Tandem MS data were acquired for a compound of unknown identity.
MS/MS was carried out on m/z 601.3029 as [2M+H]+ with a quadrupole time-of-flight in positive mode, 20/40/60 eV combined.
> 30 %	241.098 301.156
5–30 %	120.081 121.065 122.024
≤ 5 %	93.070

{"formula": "C17H20N2O3", "smiles": "CC(C)OCc1ccc(CNC(=O)c2ccc(O)nc2)cc1", "name": "6-hydroxy-N-({4-[(propan-2-yloxy)methyl]phenyl}methyl)pyridine-3-carboxamide"}
